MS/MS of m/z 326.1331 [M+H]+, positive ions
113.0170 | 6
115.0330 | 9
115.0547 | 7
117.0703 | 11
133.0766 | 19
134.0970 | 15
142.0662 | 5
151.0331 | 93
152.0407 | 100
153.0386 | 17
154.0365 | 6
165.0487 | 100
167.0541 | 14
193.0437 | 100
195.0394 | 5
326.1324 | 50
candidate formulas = C13H14F3N7 (-1.4 ppm), C18H19N3OS (+2.9 ppm), C7H19ClF3N7O2 (+5.3 ppm); 47 CHNOPSFCl formulas within 10 ppm
formula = C18H19N3OS
fragments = 193.0437 C9H9N2OS+, 165.0487 C8H9N2S+, 152.0407 C7H8N2S+, 151.0331 C7H7N2S+, 134.0970 C9H12N+
smiles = c1sc2nc(C)cn2c1CCC(=O)NCC1Cc2ccccc21
instrument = Bruker timsTOF Pro 2
collision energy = 40 eV
ccs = 175.7
